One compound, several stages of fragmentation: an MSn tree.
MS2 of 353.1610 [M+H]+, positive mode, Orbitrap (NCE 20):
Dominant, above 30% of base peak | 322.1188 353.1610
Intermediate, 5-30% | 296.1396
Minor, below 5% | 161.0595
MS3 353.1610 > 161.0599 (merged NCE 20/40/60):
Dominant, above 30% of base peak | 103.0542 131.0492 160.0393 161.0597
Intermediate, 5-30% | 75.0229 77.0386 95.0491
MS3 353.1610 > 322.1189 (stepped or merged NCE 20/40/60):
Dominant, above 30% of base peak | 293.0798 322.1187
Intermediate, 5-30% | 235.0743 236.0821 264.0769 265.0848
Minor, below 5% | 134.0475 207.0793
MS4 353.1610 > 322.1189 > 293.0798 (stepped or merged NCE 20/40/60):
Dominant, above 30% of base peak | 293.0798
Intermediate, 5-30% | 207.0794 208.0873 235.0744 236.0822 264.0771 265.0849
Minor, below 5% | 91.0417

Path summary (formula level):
C19H21N4O3+ -(C9H12N4O)-> C10H9O2+
C19H21N4O3+ -(CH5N)-> C18H16N3O3+ -(C2H5)-> C16H11N3O3+
What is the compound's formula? C19H20N4O3
How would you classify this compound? Organoheterocyclic compounds / Benzodiazepines
Annotation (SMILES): CNC(=O)N1N=C(c2ccc(N)cc2)c2cc3c(cc2CC1C)OCO3
